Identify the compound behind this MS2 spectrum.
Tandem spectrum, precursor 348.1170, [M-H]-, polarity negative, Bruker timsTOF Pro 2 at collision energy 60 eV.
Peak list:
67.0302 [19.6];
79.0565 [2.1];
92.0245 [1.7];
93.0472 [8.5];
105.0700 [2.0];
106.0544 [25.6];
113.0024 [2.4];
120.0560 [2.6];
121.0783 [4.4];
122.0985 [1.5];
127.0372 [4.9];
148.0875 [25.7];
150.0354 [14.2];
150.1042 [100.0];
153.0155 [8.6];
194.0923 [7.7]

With [M-H]- as the ion type, we get M = 348.1170 + 1.0073 = 349.1243.
With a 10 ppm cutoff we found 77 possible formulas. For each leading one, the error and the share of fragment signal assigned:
C10H17F2N9OS -0.6 ppm, 100%
C12H15N9O4 -1.2 ppm, 100%
C17H17F2N3O3 +1.4 ppm, 100%
C11H18F2N7O2P +4.3 ppm, 100%
C20H16FN3O2 +4.6 ppm, 100%
NOTE: C17H17F2N3O3 and C12H15N9O4 tie on coverage -> reporting C17H17F2N3O3 (+1.4 ppm, RDBE 10)
Interpreting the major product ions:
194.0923 C9H12N3O2-, loss of C8H4F2O
153.0155 C8H3F2O-, loss of C9H13N3O2
150.1042 C8H12N3-, loss of C9H4F2O3
148.0875 C8H10N3-, loss of C9H6F2O3
67.0302 C3H3N2-, loss of C14H13F2NO3
Fragments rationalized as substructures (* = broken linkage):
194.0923 *N1CCCCC1c1[nH]ncc1C(=O)O
153.0155 *C(=O)Cc1ccc(F)cc1F
150.1042 *c1cn[nH]c1C1CCCCN1*
148.0875 *c1cn[nH]c1C1CCCCN1*
Matched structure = 5-{1-[2-(2,4-difluorophenyl)acetyl]piperidin-2-yl}-1H-pyrazole-4-carboxylic acid, C17H17F2N3O3, O=C(O)c1cn[nH]c1C1CCCCN1C(=O)Cc1ccc(F)cc1F
Be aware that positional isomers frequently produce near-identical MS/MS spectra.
